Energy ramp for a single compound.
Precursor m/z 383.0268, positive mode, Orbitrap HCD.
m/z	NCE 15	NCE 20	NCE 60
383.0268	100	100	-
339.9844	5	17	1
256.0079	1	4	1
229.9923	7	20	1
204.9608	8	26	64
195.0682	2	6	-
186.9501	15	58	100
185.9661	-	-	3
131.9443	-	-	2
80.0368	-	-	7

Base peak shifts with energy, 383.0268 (C15H17BrClN4O+) first, then 186.9501 (C5H4BrN2O+) at the top of the ramp.
Adduct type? [M+H]+
Elemental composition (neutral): C15H16BrClN4O
SMILES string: Cn1cc(Br)c(C(=O)N2CCN(c3cccc(Cl)c3)CC2)n1
